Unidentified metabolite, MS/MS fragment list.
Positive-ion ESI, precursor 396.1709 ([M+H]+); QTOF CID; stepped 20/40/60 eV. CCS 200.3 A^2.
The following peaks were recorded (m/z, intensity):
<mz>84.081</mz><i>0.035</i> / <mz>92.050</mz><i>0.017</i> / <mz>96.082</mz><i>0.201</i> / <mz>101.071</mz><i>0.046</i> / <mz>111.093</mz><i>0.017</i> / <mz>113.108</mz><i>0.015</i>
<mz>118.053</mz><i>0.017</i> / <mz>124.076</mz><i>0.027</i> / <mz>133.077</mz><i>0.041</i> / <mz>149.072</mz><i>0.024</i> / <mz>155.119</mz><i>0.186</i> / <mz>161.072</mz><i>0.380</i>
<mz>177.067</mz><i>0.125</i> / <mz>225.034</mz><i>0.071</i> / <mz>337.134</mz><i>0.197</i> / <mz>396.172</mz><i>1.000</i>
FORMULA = C17H25N5O4S
SMILES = CNC(=O)CN1CCC(NS(=O)(=O)c2ccc3c(c2)n(C)c(=O)n3C)CC1
